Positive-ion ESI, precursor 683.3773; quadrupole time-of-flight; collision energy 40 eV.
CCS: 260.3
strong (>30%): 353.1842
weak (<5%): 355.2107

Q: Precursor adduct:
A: [2M+Na]+
Q: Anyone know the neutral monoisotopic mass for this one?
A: 330.1943
Q: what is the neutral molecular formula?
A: C19H26N2O3
